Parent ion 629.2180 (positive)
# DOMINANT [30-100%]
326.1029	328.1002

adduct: [2M+Na]+
formula: C16H18ClN3O
instrument: Bruker timsTOF Pro 2
collision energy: 40 eV
ccs: 256.9
